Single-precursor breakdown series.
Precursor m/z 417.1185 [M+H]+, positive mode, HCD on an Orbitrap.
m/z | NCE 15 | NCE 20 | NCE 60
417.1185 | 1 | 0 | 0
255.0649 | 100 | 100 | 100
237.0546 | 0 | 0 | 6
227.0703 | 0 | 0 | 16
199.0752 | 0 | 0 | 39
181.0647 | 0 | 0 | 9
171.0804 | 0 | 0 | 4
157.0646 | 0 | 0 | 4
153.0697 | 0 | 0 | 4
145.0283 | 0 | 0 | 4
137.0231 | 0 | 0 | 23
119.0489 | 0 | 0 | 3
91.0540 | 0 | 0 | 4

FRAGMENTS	255.0649 C15H11O4+, 227.0703 C14H11O3+
FORMULA	C21H20O9
CLASS	Isoflavonoids / Isoflavonoid O-glycosides
NP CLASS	Shikimates and Phenylpropanoids; Isoflavonoids; Isoflavones
SMILES	O=c1c(-c2ccc(O)cc2)coc2cc(OC3OC(CO)C(O)C(O)C3O)ccc12
NAME	Daidzin
MAIN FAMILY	Fabaceae
